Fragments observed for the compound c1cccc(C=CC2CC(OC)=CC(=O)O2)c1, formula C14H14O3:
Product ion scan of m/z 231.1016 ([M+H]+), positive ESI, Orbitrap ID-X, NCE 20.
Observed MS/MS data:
m/e:
115.0538, 129.0694, 153.0694, 155.0849, 181.0644, 185.0956, 199.0749, 213.0906
intensity:
1.00, 0.17, 0.33, 0.28, 0.29, 0.56, 0.14, 0.16
annotation:
C9H7+, C10H9+, C12H9+, C12H11+, C13H9O+, C13H13O+, C13H11O2+, C14H13O2+
